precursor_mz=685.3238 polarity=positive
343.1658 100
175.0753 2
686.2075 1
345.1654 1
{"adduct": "[2M+H]+", "neutral_mass": "342.1580", "formula": "C19H22N2O4", "fragments": "343.1658 C19H23N2O4+", "smiles": "COc1cccc2cc(C(C)NC(=O)C3CC(=O)N(C4CC4)C3)oc12", "instrument": "Bruker timsTOF Pro 2", "collision_energy": "20 eV", "ccs": "243.9"}
